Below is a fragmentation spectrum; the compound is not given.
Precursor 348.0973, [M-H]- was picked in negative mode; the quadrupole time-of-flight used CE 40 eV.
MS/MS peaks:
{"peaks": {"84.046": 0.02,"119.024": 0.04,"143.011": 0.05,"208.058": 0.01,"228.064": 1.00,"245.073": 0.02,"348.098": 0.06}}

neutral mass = 349.1038
precursor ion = C17H13F3N3O2-
fragments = 228.064 C11H9F3NO-; 143.011 C7H2F3-; 119.024 C6H3N2O-
formula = C17H14F3N3O2
name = 3-(2-oxopyrrolidin-1-yl)-N-(pyridin-2-yl)-5-(trifluoromethyl)benzamide
smiles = O=C(Nc1ccccn1)c1cc(N2CCCC2=O)cc(C(F)(F)F)c1
